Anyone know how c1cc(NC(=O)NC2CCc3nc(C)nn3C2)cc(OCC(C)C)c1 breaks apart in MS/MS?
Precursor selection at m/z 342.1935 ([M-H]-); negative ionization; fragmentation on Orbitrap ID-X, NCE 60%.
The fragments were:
strong (>30%): 107.0372
medium (5-30%): 108.0450 164.1074
weak (<5%): 41.9980
